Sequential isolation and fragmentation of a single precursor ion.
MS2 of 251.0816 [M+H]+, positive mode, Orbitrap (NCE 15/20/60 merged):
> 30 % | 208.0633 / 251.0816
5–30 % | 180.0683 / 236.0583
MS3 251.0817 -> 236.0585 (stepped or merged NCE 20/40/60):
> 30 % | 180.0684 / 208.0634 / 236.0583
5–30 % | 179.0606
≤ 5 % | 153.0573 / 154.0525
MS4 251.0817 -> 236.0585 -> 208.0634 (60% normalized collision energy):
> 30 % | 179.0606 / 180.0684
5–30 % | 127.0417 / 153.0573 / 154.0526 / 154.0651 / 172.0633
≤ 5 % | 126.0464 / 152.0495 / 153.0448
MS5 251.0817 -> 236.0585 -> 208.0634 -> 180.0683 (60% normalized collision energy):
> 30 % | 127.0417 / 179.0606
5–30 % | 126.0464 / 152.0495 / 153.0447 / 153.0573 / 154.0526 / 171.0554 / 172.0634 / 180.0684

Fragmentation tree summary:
C15H11N2O2+ -(CH3)-> C14H8N2O2+ -(CO)-> C13H8N2O+ -(CO)-> C12H8N2+
1. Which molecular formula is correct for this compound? C15H10N2O2
2. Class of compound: Alkaloids and derivatives / Indolonaphthyridine alkaloids
3. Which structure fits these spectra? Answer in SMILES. COc1ccc2c3ccnc4ccc(=O)n(c2c1)c43
4. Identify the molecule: 9-Methoxycanthin-6-one
5. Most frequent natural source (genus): Eurycoma
